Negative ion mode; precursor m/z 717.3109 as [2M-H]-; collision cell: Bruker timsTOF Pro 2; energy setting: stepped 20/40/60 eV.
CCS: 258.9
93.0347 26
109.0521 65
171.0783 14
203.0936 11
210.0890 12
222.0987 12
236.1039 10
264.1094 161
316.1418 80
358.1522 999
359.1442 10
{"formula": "C17H21N5O4", "fragments": "358.1522 C17H20N5O4-, 316.1418 C15H18N5O3-, 109.0521 C4H5N4-", "smiles": "CC(=O)N1CC(O)CC1C(=O)NCc1nc(COc2ccccc2)n[nH]1"}
